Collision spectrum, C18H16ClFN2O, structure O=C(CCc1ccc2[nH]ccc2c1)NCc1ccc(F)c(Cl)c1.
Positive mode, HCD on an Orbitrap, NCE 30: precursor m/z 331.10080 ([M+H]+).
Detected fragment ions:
[130.06468, 100]
[143.00546, 29]
[172.07536, 24]
[160.03192, 8]
[119.04887, 5]
[272.06375, 5]
